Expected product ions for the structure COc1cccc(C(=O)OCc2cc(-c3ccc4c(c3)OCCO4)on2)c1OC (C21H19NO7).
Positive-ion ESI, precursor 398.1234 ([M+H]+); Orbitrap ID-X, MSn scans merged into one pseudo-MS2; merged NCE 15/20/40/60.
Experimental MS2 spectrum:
<pre>
65.039  14 <C5H5+>
77.039  23 <C6H5+>
92.026  17 <C6H4O+>
95.049  12 <C6H7O+>
121.028  28 <C7H5O2+>
122.036  50 <C7H6O2+>
150.031  11 <C8H6O3+>
165.055  100 <C9H9O3+>
</pre>
